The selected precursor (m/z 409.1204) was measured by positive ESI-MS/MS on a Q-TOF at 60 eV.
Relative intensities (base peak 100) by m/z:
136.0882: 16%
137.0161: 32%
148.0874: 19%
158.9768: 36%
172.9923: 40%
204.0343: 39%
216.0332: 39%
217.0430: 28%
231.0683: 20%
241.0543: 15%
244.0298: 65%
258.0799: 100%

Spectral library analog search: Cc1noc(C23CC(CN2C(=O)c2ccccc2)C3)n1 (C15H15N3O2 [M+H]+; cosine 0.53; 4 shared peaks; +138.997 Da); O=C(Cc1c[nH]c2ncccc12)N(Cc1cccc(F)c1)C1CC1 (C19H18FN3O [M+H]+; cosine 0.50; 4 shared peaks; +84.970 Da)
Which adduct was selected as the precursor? [M+H]+
What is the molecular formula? C19H22Cl2N4O2
Give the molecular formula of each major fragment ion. 258.0799 C14H13ClN3+, 244.0298 C11H12Cl2NO+, 204.0343 C9H12Cl2N+, 158.9768 C7H5Cl2+, 148.0874 C8H10N3+
Proposed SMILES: O=C(Nc1cc2n(n1)CCCC2)C(c1ccc(Cl)cc1Cl)N1CCOCC1
